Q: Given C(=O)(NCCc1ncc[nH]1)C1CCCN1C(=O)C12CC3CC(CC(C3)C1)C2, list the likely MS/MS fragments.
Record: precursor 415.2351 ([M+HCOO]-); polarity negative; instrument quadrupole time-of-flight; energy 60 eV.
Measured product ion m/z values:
strong (>30%): 110.073 [C5H8N3-] 136.052 [C6H6N3O-] 369.230 [C21H29N4O2-]
medium (5-30%): 81.046 [C4H5N2-] 178.123 [C11H16NO-] 204.140 [C13H18NO-] 206.082 229.135 [C14H17N2O-] 272.177
weak (<5%): 179.108 247.145 [C14H19N2O2-] 275.175 [C16H23N2O2-]
